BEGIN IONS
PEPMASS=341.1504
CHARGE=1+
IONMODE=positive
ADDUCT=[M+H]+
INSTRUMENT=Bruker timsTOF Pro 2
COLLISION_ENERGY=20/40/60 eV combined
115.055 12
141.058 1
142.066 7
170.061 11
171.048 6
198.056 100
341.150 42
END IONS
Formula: C19H20N2O4
Name: methyl (3S,4S)-4-methyl-1-[2-(pyridin-3-yloxy)benzoyl]pyrrolidine-3-carboxylate
Smiles: COC(=O)C1CN(C(=O)c2ccccc2Oc2cccnc2)CC1C
